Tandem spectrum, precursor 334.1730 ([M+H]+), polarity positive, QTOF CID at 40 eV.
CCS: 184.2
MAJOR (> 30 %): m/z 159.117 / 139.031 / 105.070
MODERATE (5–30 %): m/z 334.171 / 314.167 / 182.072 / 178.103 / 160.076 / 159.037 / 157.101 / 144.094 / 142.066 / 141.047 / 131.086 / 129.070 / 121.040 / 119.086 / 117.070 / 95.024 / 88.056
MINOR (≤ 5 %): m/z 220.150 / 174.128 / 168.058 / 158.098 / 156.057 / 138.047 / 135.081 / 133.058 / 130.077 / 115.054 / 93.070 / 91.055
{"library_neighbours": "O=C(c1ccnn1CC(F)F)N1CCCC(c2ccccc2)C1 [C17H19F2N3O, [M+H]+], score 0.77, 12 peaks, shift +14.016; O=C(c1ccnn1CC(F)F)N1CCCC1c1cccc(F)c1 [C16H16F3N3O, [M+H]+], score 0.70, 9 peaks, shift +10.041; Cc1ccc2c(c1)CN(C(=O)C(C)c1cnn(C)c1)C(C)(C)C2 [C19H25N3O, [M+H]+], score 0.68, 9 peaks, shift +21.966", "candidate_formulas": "C9H24FN5O7 (-0.8 ppm), C18H21F2N3O (+1.4 ppm), C8H19F4N9O (+2.6 ppm), C13H24FN5O2S (+6.8 ppm); 33 CHNOPSFCl formulas within 10 ppm", "formula": "C18H21F2N3O", "fragments": "314.167 C18H21FN3O+; 159.117 C12H15+; 159.037 C6H5F2N2O+; 141.047 C6H6FN2O+; 139.031 C6H4FN2O+; 131.086 C10H11+; 117.070 C9H9+; 105.070 C8H9+", "smiles": "Cc1ccc(C2CC(C)N(C(=O)c3ccnn3CC(F)F)C2)cc1", "name": "1-(2,2-difluoroethyl)-5-[2-methyl-4-(4-methylphenyl)pyrrolidine-1-carbonyl]-1H-pyrazole"}
